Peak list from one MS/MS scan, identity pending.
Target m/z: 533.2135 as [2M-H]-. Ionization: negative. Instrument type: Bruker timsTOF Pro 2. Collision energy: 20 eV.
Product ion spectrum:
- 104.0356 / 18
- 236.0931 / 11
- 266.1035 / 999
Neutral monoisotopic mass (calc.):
267.1107
Precursor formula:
C26H33N2O10-
Which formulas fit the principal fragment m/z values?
266.1035 C13H16NO5-
m/z 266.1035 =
C13H16NO5-
Give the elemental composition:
C13H17NO5
Unsaturation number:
6
List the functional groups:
carboxylic acid; amide; alcohol; methoxy; benzene ring
Molecular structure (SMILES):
OCC(NC(=O)Cc1ccc(C)c(OC)c1)C(=O)O
